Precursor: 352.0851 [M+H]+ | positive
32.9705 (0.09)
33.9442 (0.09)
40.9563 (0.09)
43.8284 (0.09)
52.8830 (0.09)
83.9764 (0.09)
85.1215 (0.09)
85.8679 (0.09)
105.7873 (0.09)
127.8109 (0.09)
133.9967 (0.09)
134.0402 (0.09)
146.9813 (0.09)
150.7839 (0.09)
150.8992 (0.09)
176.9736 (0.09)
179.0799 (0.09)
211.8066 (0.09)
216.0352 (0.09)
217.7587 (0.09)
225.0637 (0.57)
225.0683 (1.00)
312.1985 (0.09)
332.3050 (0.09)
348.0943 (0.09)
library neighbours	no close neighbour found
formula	C19H14ClN3O2
fragments	225.0637 C13H9N2O2+
smiles	O=C(Nc1ccccc1C(=O)Nc1cccc(Cl)c1)c1ccccn1
instrument	Bruker timsTOF Pro 2
collision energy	20 eV
ccs	254.7
